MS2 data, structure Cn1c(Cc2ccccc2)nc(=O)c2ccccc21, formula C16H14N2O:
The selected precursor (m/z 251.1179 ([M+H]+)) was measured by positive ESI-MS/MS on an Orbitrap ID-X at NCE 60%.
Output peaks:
strong (>30%): 91.0540 104.0493 146.0599 148.0755 193.0886 235.0868 251.1181
medium (5-30%): 106.0649 118.0650 133.0520 133.0758 134.0599 165.0699 206.0965 208.0998 219.0679
